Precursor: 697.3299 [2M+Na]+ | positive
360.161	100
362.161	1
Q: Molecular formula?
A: C18H27NO3S
Q: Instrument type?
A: Bruker timsTOF Pro 2
Q: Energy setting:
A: 40 eV
Q: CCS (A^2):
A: 253.4
